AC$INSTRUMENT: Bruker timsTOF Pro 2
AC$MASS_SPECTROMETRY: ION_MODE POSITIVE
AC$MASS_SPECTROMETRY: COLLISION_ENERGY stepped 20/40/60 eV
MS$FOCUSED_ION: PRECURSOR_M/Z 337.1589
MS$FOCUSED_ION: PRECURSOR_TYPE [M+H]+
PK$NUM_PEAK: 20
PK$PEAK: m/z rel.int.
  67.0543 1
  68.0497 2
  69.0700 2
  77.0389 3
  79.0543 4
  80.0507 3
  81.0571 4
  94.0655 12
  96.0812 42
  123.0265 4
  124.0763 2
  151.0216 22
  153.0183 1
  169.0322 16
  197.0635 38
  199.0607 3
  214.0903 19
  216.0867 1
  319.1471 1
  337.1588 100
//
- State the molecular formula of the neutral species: C17H24N2O3S
- Library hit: rac-(1R,5R)-N-{2-[2-(ethanesulfonyl)phenyl]ethyl}-3-azabicyclo[3.2.0]heptane-1-carboxamide
- Structure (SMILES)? CCS(=O)(=O)c1ccccc1CCNC(=O)C12CCC1CNC2
